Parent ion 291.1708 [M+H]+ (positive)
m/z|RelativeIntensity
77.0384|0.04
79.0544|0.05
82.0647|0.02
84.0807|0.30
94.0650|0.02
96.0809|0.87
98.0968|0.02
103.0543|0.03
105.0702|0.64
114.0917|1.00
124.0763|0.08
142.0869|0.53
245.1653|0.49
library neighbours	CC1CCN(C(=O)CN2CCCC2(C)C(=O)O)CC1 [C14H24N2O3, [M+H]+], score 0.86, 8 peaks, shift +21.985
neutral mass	290.1630
formula	C16H22N2O3
precursor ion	C16H23N2O3+
fragments	245.1653 C15H21N2O+, 142.0869 C7H12NO2+, 124.0763 C7H10NO+, 114.0917 C6H12NO+, 105.0702 C8H9+, 96.0809 C6H10N+, 84.0807 C5H10N+, 79.0544 C6H7+
neutral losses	CH2O2 (formic acid (or H2O + CO)) to 245.1653
diagnostic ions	77.0384 = phenyl
groups	carboxylic acid, amide, tertiary amine, benzene ring, pyrrolidine
smiles	Cc1ccccc1CNC(=O)CN1CCCC1(C)C(=O)O
instrument	Bruker timsTOF Pro 2
collision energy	40 eV
ccs	173.4
